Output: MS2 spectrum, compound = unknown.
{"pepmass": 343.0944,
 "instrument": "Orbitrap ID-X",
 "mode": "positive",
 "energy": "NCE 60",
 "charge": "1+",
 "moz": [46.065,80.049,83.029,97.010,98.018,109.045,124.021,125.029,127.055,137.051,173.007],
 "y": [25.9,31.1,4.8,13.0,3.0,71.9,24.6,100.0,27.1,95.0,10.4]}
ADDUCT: [M+H]+
FORMULA: C15H19FN2O2S2
SMILES: Cc1cc(S(=O)(=O)NCC(c2ccsc2)N(C)C)ccc1F
